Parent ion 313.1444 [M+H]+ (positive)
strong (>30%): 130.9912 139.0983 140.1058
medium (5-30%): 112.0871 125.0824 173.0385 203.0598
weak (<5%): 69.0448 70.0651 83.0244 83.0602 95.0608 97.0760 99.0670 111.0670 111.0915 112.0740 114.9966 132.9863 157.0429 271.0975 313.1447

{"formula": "C12H20N6O2S", "fragments": "139.0983 C6H11N4+; 130.9912 C3H3N2O2S+; 125.0824 C5H9N4+", "groups": "sulfonamide; pyrazole", "smiles": "CC(C)c1nc(NS(=O)(=O)c2cnn(C(C)C)c2)n(C)n1", "name": "N-[1-methyl-3-(propan-2-yl)-1H-1,2,4-triazol-5-yl]-1-(propan-2-yl)-1H-pyrazole-4-sulfonamide", "instrument": "Bruker timsTOF Pro 2", "collision_energy": "40 eV", "ccs": "177.3"}
